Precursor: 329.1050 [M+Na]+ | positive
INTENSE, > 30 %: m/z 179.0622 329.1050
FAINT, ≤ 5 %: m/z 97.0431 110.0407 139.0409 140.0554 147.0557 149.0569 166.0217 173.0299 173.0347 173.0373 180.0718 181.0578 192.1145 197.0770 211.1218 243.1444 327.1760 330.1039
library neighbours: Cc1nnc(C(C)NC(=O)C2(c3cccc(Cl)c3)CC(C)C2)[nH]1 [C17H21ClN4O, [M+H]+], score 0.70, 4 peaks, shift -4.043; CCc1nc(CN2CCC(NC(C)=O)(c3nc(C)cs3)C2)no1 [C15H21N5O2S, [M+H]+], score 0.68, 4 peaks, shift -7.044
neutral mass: 306.1150
formula: C14H18N4O2S
fragments: 179.0622 C7H12N2NaS+
smiles: COc1ncccc1NC(=O)NCC(C)c1ncc(C)s1
instrument: Bruker timsTOF Pro 2
collision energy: stepped 20/40/60 eV
ccs: 179.2
